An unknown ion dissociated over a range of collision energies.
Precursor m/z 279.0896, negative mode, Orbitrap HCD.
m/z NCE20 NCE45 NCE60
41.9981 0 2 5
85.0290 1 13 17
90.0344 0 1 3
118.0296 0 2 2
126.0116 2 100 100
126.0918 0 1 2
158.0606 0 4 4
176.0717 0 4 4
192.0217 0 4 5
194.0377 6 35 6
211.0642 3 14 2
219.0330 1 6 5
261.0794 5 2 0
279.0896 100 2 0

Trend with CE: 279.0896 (C14H16ClN2O2-) dominant early, 126.0116 (C6H5ClN-) dominant late.
The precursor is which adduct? [M-H]-
Empirical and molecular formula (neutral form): C14H17ClN2O2
Best-matching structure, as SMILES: CC(C)NC(=O)c1ccc(Cl)cc1NC(=O)C1CC1
